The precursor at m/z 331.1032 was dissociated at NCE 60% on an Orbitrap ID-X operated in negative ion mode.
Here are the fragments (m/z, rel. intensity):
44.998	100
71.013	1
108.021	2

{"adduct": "[M+HCOO]-", "formula": "C13H18O7", "precursor_ion": "C14H19O9-", "class": "Organooxygen compounds", "np_class": "Shikimates and Phenylpropanoids; Phenylpropanoids (C6-C3)", "smiles": "O(C)c1ccc(OC2OC(CO)C(O)C(O)C2O)cc1", "name": "Methylarbutin", "reported_from": "Arctostaphylos uva-ursi"}
